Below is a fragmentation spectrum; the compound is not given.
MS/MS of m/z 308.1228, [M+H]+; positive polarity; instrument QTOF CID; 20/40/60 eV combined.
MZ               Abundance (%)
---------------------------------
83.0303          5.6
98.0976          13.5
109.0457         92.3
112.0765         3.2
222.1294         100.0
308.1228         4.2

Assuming [M+H]+, subtracting the adduct gives 308.1228 - 1.0073 = 307.1155 Da for the neutral.
37 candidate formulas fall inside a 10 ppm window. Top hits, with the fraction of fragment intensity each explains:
C15H18FN3OS +0.2 ppm, 100%
C10H13F4N7 -4.3 ppm, 100%
C8H15F2N9S +5.2 ppm, 100%
C7H14F5N7O -8.1 ppm, 100%
C17H16F3NO -9.4 ppm, 100%
Fragment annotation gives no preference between C15H18FN3OS and C10H13F4N7; C15H18FN3OS is the formula (+0.2 ppm, RDBE 8).
Fragment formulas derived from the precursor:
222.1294 C13H17FNO+, loss of C2H2N2S
112.0765 C6H10NO+, loss of C9H9FN2S
109.0457 C7H6F+, loss of C8H13N3OS; fluorobenzyl
98.0976 C6H12N+, loss of C9H7FN2OS
Output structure Fc1ccccc1COC1CCN(Cc2nncs2)CC1, formula C15H18FN3OS.
